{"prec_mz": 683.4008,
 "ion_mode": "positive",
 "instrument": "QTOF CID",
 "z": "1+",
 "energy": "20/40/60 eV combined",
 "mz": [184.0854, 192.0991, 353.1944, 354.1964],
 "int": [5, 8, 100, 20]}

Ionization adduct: [2M+Na]+
Enter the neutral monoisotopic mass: 330.2056
Major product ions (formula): 353.1944 C18H26N4NaO2+; 184.0854 C9H11N3Na+
Formula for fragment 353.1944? C18H26N4NaO2+
Which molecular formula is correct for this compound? C18H26N4O2
Predicted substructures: amide; benzene ring; imidazole
Structure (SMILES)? CCn1c(NC(=O)CCCNC(=O)C(C)(C)C)nc2ccccc21
